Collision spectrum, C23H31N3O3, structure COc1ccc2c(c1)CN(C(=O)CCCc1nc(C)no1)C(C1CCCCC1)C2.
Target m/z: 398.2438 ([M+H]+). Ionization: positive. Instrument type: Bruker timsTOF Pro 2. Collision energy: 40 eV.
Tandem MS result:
{[83.085,5], [112.112,6], [121.065,6], [125.072,19], [132.057,11], [135.081,11], [147.081,53], [150.093,9], [153.066,100], [161.097,10], [229.159,5], [246.186,36]}
